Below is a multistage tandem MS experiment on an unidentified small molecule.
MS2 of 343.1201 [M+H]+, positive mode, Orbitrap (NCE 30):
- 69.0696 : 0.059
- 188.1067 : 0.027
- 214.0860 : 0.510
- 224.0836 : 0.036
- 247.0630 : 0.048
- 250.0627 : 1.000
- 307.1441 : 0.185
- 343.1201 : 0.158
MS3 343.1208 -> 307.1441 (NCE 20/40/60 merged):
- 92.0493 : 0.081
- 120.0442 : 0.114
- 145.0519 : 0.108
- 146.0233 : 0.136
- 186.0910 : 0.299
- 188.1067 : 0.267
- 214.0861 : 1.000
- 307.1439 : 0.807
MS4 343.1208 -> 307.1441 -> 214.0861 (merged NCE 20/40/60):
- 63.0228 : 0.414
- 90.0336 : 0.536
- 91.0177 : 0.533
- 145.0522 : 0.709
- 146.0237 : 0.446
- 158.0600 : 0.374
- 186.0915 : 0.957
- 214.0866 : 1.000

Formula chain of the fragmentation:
C19H20ClN2O2+ -(ClH)-> C19H19N2O2+ -(C6H7N)-> C13H12NO2+
{"formula": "C19H19ClN2O2", "smiles": "O=C(Nc1ccccc1)c1ccc(Cl)c(NC(=O)C2CCCC2)c1"}
